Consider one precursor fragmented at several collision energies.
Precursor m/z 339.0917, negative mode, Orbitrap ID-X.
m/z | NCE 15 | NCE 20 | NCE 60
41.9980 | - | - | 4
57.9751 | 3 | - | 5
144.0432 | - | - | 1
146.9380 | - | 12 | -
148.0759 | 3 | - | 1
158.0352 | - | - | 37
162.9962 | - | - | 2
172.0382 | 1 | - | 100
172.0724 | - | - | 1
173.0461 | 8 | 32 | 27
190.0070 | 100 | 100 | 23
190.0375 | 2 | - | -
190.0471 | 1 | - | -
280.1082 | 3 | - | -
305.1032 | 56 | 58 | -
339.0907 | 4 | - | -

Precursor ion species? [M-H]-
Formula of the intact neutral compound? C17H16N4O2S
Which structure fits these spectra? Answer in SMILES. CCc1ccc(C(=O)NC(=S)Nc2ccc3[nH]c(=O)[nH]c3c2)cc1
